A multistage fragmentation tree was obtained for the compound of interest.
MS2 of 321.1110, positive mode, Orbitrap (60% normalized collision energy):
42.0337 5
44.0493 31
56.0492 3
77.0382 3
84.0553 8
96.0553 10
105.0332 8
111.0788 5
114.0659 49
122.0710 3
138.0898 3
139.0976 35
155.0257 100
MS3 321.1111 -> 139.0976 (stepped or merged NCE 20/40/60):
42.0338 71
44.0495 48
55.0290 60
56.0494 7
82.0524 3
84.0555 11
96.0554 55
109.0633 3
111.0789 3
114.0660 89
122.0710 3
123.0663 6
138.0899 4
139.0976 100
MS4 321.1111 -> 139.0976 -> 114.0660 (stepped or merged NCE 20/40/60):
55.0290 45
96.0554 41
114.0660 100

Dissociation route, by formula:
C15H18ClN4O2+ -(C9H7ClO2)-> C6H11N4+
Question: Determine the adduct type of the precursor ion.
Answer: [M+H]+
Question: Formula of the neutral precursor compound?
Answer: C15H17ClN4O2
Question: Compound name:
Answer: 2-(3-CHLORO-4-METHOXYPHENYL)-1-{3-METHYL-5H,6H,7H,8H-[1,2,4]TRIAZOLO[4,3-A]PYRAZIN-7-YL}ETHAN-1-ONE
Question: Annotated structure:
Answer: c1cc(CC(=O)N2CCn3c(C)nnc3C2)cc(Cl)c1OC
